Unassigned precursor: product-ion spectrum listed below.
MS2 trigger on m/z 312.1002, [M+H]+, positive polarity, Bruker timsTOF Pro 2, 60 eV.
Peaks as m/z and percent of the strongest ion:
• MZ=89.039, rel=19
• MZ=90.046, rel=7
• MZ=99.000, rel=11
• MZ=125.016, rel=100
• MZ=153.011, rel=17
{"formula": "C15H18ClNO4", "name": "1-(3-chloro-2-methylbenzoyl)-2-(methoxymethyl)pyrrolidine-2-carboxylic acid", "smiles": "c1(C(=O)N2CCCC2(COC)C(=O)O)cccc(Cl)c1C"}
